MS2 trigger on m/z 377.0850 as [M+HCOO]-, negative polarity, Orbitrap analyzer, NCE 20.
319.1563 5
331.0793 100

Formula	C13H20N2O4S2
Fragments	331.0793 C13H19N2O4S2-
Rdbe	5
Smiles	Cc1cc(S(N)(=O)=O)sc1C(=O)N(C)CC1CCCOC1
